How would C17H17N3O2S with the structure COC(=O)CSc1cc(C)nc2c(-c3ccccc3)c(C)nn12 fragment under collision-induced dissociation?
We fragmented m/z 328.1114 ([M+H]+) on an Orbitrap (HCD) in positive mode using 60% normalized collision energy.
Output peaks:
226.068 (100); 237.126 (55); 255.082 (53); 268.090 (52); 251.064 (36); 254.075 (34); 150.037 (26); 112.021 (22);
222.103 (20); 157.076 (18); 252.070 (18); 214.056 (17); 236.118 (16); 224.118 (15); 227.064 (15); 264.113 (15);
181.076 (14); 235.110 (11); 234.103 (10); 130.065 (10)
